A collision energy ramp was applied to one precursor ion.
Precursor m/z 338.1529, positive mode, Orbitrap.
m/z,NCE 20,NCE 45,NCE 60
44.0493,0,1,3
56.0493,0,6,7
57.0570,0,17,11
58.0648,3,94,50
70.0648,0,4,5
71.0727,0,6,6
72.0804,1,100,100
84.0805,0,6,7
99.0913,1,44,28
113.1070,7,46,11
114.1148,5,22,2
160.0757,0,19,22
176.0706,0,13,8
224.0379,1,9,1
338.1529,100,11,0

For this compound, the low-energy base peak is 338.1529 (C16H24N3O3S+) and the high-energy base peak is 72.0804 (C4H10N+).
{"adduct": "[M+H]+", "fragments": "160.0757 C10H10NO+; 114.1148 C6H14N2+; 113.1070 C6H13N2+; 99.0913 C5H11N2+; 72.0804 C4H10N+; 58.0648 C3H8N+; 57.0570 C3H7N+", "formula": "C16H23N3O3S", "smiles": "CCN1CCN(S(=O)(=O)c2ccc(N3CCCC3=O)cc2)CC1", "name": "1-{4-[(4-ethyl-1-piperazinyl)sulfonyl]phenyl}-2-pyrrolidinone"}
